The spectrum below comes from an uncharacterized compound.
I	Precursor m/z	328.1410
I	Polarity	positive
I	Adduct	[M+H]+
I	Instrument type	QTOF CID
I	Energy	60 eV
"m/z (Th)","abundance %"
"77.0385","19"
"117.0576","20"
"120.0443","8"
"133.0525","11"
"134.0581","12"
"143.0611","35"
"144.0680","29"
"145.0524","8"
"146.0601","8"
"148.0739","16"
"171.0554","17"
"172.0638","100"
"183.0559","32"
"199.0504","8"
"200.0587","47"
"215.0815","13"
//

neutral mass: 327.1331
precursor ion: C16H18N5O3+
fragments: 200.0587 C9H6N5O+, 172.0638 C8H6N5+, 143.0611 C9H7N2+
diagnostic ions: 77.0385 = phenyl
formula: C16H17N5O3
rdbe: 11
groups: amide, methoxy, benzene ring, pyrazole
smiles: c1ccc(-n2ncc(C(=O)N(C)Cc3ncon3)c2C)c(OC)c1
